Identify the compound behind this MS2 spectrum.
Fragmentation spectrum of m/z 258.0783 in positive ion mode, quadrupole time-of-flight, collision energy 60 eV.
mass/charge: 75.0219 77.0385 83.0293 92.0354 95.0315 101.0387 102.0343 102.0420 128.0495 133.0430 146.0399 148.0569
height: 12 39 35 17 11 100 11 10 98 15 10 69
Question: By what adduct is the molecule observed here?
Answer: [M+H]+
Question: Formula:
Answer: C12H8FN5O
Question: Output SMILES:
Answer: O=C(Nc1ccccc1F)c1ccc2nnnn2c1
